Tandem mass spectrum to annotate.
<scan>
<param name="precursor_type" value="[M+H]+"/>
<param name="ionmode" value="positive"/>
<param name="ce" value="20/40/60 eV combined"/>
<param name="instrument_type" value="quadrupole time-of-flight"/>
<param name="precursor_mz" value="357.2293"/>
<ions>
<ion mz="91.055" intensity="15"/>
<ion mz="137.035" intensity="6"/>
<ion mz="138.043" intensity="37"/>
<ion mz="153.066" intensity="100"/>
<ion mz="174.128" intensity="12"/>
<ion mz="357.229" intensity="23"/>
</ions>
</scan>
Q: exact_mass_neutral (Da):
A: 356.2212
Q: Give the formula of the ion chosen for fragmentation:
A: C20H29N4O2+
Q: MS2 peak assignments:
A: 174.128 C12H16N+; 153.066 C7H9N2O2+; 138.043 C6H6N2O2+; 137.035 C6H5N2O2+; 91.055 C7H7+
Q: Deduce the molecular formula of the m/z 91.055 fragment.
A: C7H7+
Q: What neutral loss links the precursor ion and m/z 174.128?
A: C8H13N3O2
Q: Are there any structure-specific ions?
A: 91.055 = benzyl/tropylium
Q: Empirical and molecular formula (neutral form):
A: C20H28N4O2
Q: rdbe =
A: 9
Q: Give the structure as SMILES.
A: COc1c(C(=O)N(C)C2CCN(Cc3ccccc3)CC2)c(C)nn1C
